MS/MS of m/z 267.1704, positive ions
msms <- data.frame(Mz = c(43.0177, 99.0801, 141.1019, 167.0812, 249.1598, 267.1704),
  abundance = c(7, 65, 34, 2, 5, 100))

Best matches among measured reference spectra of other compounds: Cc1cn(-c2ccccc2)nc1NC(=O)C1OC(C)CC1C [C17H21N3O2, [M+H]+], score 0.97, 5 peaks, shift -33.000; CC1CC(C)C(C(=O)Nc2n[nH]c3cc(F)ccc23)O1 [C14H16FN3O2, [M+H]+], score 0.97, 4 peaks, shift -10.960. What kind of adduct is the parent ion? [M+H]+. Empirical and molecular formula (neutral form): C14H22N2O3. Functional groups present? amide, lactam, pyrrolidine. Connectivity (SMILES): CC1CC(C)C(C(=O)N2CCC3(CNC(=O)C3)C2)O1. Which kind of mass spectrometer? Orbitrap ID-X. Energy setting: NCE 20.
